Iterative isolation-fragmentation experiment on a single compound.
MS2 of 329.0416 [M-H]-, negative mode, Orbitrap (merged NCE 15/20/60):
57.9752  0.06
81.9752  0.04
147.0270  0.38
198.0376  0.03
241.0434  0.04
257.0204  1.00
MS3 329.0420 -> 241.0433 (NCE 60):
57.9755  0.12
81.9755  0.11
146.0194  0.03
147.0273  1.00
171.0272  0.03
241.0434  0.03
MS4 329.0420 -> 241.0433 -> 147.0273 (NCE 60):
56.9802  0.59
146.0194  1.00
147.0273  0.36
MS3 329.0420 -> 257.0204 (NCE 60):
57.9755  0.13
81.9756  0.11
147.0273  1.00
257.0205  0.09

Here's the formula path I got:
C16H13N2O2S2- -(C3H4O2)-> C13H9N2S2-
FORMULA	C16H14N2O2S2
CLASS	Organoheterocyclic compounds / Thienopyrimidines
NAME	TTP 22
SMILES	Cc1ccc(-c2csc3ncnc(SCCC(=O)O)c23)cc1
